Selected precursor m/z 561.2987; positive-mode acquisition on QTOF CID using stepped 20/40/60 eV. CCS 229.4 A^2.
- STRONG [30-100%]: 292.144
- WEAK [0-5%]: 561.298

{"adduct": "[2M+Na]+", "formula": "C13H20FN3O2"}
